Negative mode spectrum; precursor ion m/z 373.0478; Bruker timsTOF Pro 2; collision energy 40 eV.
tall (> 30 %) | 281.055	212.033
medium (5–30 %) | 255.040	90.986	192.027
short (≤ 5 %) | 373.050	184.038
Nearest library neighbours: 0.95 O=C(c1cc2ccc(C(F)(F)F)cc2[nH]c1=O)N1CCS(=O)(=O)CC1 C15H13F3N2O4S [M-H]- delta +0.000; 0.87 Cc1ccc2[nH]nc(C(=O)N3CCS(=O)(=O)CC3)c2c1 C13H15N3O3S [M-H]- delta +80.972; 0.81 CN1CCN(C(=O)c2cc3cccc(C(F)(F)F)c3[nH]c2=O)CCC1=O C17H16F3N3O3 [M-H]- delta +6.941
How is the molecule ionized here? [M-H]-
What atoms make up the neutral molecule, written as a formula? C15H13F3N2O4S
Fragment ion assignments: 281.055 C13H8F3N2O2-; 212.033 C10H5F3NO-; 90.986 C2H3O2S-
Structure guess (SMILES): O=C(c1cc2cccc(C(F)(F)F)c2[nH]c1=O)N1CCS(=O)(=O)CC1
